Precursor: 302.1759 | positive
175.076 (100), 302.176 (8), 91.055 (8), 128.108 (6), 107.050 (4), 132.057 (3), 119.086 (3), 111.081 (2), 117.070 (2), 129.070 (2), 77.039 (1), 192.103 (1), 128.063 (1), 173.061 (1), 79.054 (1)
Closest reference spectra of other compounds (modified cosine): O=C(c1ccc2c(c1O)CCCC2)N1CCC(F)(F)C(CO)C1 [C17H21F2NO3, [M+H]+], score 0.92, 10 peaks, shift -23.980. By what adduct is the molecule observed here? [M+H]+. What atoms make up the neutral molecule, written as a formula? C18H23NO3. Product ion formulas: 175.076 C11H11O2+; 132.057 C9H8O+; 128.108 C7H14NO+; 107.050 C7H7O+; 91.055 C7H7+. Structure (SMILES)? O=C(NC1CC12CCOCC2)c1ccc2c(c1O)CCCC2. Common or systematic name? 1-hydroxy-N-{6-oxaspiro[2.5]octan-1-yl}-5,6,7,8-tetrahydronaphthalene-2-carboxamide. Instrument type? Bruker timsTOF Pro 2. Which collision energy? 20/40/60 eV combined. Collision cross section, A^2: 171.8.
